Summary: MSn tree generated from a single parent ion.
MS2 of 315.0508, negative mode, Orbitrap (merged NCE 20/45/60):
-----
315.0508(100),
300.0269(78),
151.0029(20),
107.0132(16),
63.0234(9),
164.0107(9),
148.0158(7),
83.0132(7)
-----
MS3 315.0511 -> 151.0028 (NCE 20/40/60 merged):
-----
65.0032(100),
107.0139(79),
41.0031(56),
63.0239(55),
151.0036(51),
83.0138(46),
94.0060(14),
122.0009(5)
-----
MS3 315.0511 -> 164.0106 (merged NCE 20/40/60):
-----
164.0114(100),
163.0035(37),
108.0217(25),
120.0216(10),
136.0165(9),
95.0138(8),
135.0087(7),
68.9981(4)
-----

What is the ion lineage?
C16H11O7- -(C8H7O3)-> C8H4O4-
Adduct	[M-H]-
Formula	C16H12O7
Smiles	O=c1c(O)c(-c2ccc(OC)c(O)c2)oc2cc(O)cc(O)c12
Name	Tamarixetin
Reported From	Ginkgo biloba, Chromolaena odorata, among others
